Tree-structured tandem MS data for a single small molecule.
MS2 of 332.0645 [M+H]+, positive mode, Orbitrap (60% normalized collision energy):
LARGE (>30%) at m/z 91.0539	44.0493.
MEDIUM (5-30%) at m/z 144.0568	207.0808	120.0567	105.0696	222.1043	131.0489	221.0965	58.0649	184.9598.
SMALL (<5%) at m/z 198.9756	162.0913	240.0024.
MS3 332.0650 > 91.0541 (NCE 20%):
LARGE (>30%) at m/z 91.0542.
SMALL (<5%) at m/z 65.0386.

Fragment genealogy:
C17H19BrNO+ -(C10H12BrNO)-> C7H7+
Molecular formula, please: C17H18BrNO
Chemotaxonomic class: Organoheterocyclic compounds / Benzazepines
In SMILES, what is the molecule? CN1CCc2cc(Br)c(O)cc2C(c2ccccc2)C1
